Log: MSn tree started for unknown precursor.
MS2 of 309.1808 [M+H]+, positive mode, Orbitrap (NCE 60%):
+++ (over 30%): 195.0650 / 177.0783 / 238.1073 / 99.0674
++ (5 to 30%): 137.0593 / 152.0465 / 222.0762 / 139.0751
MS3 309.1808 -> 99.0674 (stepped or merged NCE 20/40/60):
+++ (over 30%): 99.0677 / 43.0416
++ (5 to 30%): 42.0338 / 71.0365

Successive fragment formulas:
C16H25N2O4+ -(C11H16NO3)-> C5H9NO+
Which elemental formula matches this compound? C16H24N2O4. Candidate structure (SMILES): COc1cc(C(=O)NCCN2CCCC2)cc(OC)c1OC.
